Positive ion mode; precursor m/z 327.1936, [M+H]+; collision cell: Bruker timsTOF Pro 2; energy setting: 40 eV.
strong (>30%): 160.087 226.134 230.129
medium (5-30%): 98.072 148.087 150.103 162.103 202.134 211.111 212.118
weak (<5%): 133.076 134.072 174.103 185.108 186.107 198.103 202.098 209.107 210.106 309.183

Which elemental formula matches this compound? C17H22N6O
Suggested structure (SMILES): Cc1cc(C)c(C#N)c(N2CCCC(O)(Cc3nncn3C)C2)n1
